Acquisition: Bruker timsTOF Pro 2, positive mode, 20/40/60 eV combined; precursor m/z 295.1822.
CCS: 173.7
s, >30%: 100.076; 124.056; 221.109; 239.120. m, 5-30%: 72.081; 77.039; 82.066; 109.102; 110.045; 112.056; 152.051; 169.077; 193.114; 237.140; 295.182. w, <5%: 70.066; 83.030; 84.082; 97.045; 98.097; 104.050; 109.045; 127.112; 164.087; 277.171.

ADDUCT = [M+H]+
FORMULA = C16H23FN2O2
SMILES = CC1(C)CC(NCC(=O)Nc2ccccc2F)C(C)(C)O1
